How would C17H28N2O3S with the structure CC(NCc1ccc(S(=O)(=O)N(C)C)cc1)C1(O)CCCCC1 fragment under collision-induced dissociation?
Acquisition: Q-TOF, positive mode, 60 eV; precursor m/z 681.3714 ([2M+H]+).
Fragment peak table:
{109.0992, 8.3};{134.0965, 91.5};{323.1791, 100.0};{341.1887, 12.3}.
